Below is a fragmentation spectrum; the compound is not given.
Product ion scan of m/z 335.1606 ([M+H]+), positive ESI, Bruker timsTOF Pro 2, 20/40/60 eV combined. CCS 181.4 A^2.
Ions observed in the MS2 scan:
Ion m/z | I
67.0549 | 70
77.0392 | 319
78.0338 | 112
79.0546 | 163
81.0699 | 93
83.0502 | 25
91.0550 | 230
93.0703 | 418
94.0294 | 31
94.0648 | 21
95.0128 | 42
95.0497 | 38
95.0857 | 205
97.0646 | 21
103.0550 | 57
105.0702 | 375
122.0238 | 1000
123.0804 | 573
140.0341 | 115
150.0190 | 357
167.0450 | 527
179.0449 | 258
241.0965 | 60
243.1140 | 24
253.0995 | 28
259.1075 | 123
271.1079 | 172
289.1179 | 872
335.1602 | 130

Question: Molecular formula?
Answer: C17H22N2O5
Question: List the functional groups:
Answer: carboxylic acid, amide, pyridine
Question: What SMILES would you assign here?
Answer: CCOC1CC(NC(=O)c2ccc(C(=O)O)cn2)C12CCOCC2
Question: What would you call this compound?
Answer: 6-{[(1R,3R)-3-ethoxy-7-oxaspiro[3.5]nonan-1-yl]carbamoyl}pyridine-3-carboxylic acid
